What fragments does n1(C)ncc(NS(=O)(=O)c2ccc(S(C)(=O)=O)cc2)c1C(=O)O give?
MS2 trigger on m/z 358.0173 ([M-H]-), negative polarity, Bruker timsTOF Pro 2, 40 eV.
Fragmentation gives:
above 30% of base peak: 235.042 187.075 171.080
5-30%: 171.012 155.017 250.066 218.979 165.996 207.023 193.008 314.027 223.054 196.043 181.020 208.031 159.056
Ion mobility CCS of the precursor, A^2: 166.8
